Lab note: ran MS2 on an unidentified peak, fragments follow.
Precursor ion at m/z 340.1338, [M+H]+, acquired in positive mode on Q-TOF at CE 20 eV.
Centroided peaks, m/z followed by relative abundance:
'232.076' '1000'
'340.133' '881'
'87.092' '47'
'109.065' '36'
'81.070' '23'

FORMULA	C15H21N3O4S
SMILES	O=C(CC1C=CCC1)N1CCN(S(=O)(=O)Cc2ccon2)CC1
